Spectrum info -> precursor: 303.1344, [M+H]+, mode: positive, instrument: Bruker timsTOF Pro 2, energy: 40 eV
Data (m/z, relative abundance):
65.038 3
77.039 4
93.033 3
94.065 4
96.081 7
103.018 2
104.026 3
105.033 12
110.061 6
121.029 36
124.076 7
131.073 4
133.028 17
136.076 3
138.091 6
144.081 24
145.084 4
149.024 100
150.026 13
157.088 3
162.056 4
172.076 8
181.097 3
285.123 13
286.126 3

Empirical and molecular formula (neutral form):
C16H18N2O4
Suggested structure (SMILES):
Cc1noc(C)c1CCCNC(=O)c1cccc(C(=O)O)c1
